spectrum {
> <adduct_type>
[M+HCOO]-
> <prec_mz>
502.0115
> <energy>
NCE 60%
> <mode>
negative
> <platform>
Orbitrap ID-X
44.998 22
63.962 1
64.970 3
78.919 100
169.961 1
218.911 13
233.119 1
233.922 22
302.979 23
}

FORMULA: C17H20BrN3O3S2
PRECURSOR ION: C18H21BrN3O5S2-
GROUPS: sulfonamide; urea; benzene ring; piperazine; thiophene; aryl bromide
SMILES: CC(NC(=O)N1CCN(S(=O)(=O)c2cccc(Br)c2)CC1)c1cccs1
